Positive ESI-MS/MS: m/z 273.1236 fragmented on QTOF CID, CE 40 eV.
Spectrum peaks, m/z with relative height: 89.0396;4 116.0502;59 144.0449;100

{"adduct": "[M+H]+", "formula": "C15H16N2O3", "smiles": "O=C(O)CC1CCCN1C(=O)c1ccc2[nH]ccc2c1"}
